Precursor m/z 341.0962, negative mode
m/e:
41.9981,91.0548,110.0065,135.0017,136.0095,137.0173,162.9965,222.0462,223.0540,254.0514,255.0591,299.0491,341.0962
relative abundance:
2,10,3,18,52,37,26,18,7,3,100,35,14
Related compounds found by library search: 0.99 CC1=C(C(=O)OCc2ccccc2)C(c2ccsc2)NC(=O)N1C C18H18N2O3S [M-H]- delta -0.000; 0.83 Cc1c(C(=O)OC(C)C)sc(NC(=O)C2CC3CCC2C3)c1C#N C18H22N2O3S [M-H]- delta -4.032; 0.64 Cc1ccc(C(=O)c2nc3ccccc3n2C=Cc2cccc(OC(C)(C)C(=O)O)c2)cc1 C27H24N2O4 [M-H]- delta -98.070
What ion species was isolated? [M-H]-
Mass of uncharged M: 342.1038
Molecular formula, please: C18H18N2O3S
MS2 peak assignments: 255.0591 C14H11N2OS-, 137.0173 C6H5N2S-, 136.0095 C6H4N2S-
Substructures: ester; amide; nitrile; benzene ring; thiophene
2D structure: CC(C)OC(=O)c1sc(NC(=O)Cc2ccccc2)c(C#N)c1C
Which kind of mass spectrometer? Orbitrap ID-X
CE: NCE 45%
